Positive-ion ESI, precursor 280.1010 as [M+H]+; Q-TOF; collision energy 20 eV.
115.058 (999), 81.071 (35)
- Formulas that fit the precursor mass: C14H15ClFN3 (-0.5 ppm), C14H17NO3S (+2.9 ppm), C8H17ClF3N3O2 (-8.7 ppm), C6H16ClF2N5O3 (+9.9 ppm); 24 CHNOPSFCl formulas within 10 ppm
- What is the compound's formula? C14H17NO3S
- What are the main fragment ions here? 115.058 C6H11S+, 81.071 C6H9+
- Substructure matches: carboxylic acid, amide, thioether, benzene ring
- Which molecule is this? 3-{[(2-methylthiolan-2-yl)methyl]carbamoyl}benzoic acid
- Inferred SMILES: CC1(CNC(=O)c2cccc(C(=O)O)c2)CCCS1
